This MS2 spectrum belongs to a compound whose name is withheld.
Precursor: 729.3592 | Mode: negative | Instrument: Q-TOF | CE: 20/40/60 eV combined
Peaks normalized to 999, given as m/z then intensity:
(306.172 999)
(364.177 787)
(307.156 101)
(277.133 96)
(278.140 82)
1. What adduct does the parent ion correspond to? [2M-H]-
2. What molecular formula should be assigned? C19H27NO6
3. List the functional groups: carboxylic acid, amide, benzene ring, morpholine
4. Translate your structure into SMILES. C(Oc1ccc(C(=O)N2CCOCC2CC(C)C)cc1OCC)C(=O)O
5. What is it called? 2-{2-ethoxy-4-[3-(2-methylpropyl)morpholine-4-carbonyl]phenoxy}acetic acid
